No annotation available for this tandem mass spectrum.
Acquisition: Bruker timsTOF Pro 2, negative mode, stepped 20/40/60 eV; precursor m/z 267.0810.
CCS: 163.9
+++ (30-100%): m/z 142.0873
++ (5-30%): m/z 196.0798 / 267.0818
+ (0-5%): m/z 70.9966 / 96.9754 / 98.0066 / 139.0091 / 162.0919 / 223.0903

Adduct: [M-H]-
Formula: C12H16N2O3S
Rdbe: 6
Groups: carboxylic acid, amide, piperidine, thiazole
Smiles: O=C(O)CC1CCN(C(=O)Cc2cscn2)CC1
Name: 2-{1-[2-(1,3-thiazol-4-yl)acetyl]piperidin-4-yl}acetic acid
